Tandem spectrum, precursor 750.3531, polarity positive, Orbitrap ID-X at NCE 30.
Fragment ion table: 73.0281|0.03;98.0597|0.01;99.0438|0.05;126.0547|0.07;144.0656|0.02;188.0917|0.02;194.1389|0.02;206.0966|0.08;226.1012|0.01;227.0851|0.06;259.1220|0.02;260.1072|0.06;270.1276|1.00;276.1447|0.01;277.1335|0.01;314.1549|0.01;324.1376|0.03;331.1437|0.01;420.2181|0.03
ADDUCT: [M+H]+
FORMULA: C39H51N5O8S
SMILES: C1#Cc2ccccc2N(C(=O)CCNC(=O)CCOCCOCCOCCOCCNC(=O)CCCCC2SCC3NC(=O)NC32)Cc2ccccc21
NAME: DBCO-PEG4-Biotin
